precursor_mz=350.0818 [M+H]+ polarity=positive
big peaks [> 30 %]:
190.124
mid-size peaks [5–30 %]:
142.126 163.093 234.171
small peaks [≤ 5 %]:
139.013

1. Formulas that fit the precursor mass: C12H17Cl2F4N3 (+2.7 ppm), C9H17F2N3O7S (-2.9 ppm), C15H15N3O5S (+3.7 ppm), C8H15F4N7S2 (-6.1 ppm), C20H15NO3S (-7.9 ppm); 99 CHNOPSFCl formulas within 10 ppm
2. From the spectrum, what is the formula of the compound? C15H15N3O5S
3. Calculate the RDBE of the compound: 10
4. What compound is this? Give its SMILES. Cn1cc(S(=O)(=O)N2CC(C(=O)O)c3ccccc32)cc1C(N)=O
5. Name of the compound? 1-[(5-carbamoyl-1-methyl-1H-pyrrol-3-yl)sulfonyl]-2,3-dihydro-1H-indole-3-carboxylic acid
6. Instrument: Bruker timsTOF Pro 2
7. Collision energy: 40 eV
8. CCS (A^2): 250.0
